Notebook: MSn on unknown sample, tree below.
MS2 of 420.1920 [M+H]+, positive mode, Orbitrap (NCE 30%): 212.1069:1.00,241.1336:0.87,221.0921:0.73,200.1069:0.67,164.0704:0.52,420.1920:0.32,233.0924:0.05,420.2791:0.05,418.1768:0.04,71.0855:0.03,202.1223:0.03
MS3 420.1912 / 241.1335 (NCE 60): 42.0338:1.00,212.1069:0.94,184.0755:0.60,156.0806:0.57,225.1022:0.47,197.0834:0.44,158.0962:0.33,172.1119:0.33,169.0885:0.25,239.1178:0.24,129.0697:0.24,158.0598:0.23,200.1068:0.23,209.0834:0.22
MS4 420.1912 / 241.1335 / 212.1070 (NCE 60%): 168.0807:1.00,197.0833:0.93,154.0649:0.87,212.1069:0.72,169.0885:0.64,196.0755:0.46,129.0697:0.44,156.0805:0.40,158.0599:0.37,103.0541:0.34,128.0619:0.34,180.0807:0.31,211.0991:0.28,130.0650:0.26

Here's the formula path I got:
C24H26N3O4+, minus C9H9NO3 gives C15H17N2O+, minus CH3N gives C14H14NO+
What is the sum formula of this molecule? C24H25N3O4
Annotation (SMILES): Cc1cc(C)c2[nH]c3c(c(=O)c2c1)CN(CC(=O)Nc1ccc2c(c1)OCCO2)CC3
